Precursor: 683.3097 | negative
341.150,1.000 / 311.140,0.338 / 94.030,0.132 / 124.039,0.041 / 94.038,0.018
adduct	[2M-H]-
neutral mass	342.1580
formula	C19H22N2O4
fragments	341.150 C19H21N2O4-, 311.140 C18H19N2O3-, 124.039 C6H6NO2-, 94.030 C5H4NO-
smiles	COc1cc(=O)[nH]cc1C(=O)N1CCCC(CO)(c2ccccc2)C1
instrument	Bruker timsTOF Pro 2
collision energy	stepped 20/40/60 eV
ccs	266.3
